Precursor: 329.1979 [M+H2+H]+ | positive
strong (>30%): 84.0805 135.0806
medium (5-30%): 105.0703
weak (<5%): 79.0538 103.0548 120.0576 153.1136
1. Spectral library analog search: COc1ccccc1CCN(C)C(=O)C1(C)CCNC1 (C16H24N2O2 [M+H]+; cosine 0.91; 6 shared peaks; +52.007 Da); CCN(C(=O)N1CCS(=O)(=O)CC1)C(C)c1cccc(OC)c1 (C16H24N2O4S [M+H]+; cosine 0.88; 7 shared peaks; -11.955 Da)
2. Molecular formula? C18H22N4O2
3. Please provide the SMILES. C1CCC(NC(=O)c2cccc3cn[nH]c23)(C(=O)NCC2CC2)C1
4. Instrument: Bruker timsTOF Pro 2
5. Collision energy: 40 eV
6. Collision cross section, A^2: 174.0
